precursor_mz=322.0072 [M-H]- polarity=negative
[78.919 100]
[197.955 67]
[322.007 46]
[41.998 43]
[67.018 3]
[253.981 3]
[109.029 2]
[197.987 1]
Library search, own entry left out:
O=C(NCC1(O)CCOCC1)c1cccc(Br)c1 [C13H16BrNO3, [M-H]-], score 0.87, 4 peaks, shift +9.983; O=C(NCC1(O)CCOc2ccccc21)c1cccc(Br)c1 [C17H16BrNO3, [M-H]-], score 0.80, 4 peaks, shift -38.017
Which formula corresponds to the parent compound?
C14H14BrNO3
Characteristic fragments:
78.919 = bromide; 41.998 = cyanate
RDBE:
8
Output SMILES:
O=C(NCCC(O)c1ccoc1)c1cccc(Br)c1
MS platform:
Orbitrap ID-X, MSn scans merged into one pseudo-MS2
CE:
stepped or merged NCE 20/30/40/60
